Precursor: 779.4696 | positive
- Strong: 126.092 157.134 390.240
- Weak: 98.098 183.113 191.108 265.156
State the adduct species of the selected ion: [2M+H]+. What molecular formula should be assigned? C21H31N3O4. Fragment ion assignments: 390.240 C21H32N3O4+; 265.156 C14H21N2O3+; 183.113 C9H15N2O2+; 157.134 C8H17N2O+; 126.092 C7H12NO+. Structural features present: tertiary amine, urea, benzene ring, piperidine, morpholine. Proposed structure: CN(C(=O)NCC(C)(C)c1ccc2c(c1)OCCO2)C1CCN2CCOC1C2. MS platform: Bruker timsTOF Pro 2. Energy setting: 60 eV. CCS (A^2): 283.0.
